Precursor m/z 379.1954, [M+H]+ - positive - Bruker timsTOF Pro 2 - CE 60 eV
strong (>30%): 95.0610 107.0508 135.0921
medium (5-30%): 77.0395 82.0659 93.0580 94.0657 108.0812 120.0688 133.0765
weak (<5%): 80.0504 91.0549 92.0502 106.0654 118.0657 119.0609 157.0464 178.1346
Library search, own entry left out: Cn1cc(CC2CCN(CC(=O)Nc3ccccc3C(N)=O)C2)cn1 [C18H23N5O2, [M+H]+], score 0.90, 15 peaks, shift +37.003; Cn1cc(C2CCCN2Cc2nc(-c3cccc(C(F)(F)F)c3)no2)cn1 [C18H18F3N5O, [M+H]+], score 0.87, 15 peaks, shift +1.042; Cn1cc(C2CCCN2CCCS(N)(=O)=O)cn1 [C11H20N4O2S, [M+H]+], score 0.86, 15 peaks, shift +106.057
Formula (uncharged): C19H24F2N4O2
Fragmentation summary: 157.0464 C8H7F2O+; 135.0921 C8H11N2+; 133.0765 C8H9N2+; 108.0812 C7H10N+; 82.0659 C5H8N+
Canonical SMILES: n1cc(CC2CCN(CC(=O)NCc3ccc(OC(F)F)cc3)C2)cn1C
What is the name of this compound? N-{[4-(difluoromethoxy)phenyl]methyl}-2-{3-[(1-methyl-1H-pyrazol-4-yl)methyl]pyrrolidin-1-yl}acetamide
